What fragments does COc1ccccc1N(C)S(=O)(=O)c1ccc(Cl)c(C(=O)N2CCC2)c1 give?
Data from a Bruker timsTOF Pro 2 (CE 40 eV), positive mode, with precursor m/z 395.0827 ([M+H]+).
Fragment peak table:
m/e I assignment
137.084 100
122.061 78 C7H8NO+
195.045 8
94.065 7 C6H8N+
